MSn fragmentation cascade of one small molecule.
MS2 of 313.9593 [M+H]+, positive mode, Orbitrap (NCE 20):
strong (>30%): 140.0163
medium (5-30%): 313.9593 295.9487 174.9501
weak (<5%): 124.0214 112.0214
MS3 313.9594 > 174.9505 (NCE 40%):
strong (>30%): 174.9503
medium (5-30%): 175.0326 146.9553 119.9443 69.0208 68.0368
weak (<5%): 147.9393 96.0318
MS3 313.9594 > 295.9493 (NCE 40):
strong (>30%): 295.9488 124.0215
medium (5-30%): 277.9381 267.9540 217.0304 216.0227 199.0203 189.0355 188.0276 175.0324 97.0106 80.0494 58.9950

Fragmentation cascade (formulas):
C10H9BrN3O2S+ -(C6H5NOS)-> C4H4BrN2O+
C10H9BrN3O2S+ -(H2O)-> C10H7BrN3OS+
FORMULA	C10H8BrN3O2S
SMILES	Brc1cnc(OC2(c3nccs3)COC2)nc1
